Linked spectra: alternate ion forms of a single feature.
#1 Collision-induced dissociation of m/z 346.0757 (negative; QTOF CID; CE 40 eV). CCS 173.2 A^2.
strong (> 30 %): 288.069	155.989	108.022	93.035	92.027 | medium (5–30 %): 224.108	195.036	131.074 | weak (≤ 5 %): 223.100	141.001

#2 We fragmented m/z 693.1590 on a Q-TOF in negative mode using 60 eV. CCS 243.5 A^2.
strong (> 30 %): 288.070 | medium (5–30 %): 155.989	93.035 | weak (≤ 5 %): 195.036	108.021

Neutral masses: 347.0830 from 346.0757 as [M-H]-; 347.0831 from 693.1590 as [2M-H]-.
Formula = C17H17NO5S
Fragments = from the [M-H]- precursor, 288.069 C15H14NO3S-, 155.989 C6H4O3S-, 131.074 C9H9N-, 93.035 C6H5O-, 92.027 C6H4O-
Smiles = c1c(NS(=O)(=O)c2ccc(OCC(=O)O)cc2)ccc2c1CCC2
